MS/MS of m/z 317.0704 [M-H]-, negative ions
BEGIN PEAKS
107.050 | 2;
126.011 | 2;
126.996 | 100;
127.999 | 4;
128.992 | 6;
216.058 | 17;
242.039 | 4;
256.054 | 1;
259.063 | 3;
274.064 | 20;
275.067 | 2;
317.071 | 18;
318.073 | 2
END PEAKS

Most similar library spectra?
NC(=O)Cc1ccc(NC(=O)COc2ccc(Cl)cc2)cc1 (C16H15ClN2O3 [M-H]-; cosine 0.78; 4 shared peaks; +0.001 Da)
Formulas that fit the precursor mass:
C9H15ClN8OS (-0.4 ppm), C16H15ClN2O3 (+1.7 ppm), C14H12ClFN6 (-6.0 ppm), C11H15FN4O4S (-6.7 ppm); 76 CHNOPSFCl formulas within 10 ppm
From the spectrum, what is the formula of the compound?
C16H15ClN2O3
Which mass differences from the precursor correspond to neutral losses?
CHNO (isocyanic acid) to 274.064
Groups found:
amide, benzene ring, aryl chloride
Structure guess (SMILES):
NC(=O)Cc1ccccc1NC(=O)COc1ccc(Cl)cc1
Which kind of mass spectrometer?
Bruker timsTOF Pro 2
Which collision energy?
stepped 20/40/60 eV
Collision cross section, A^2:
173.5
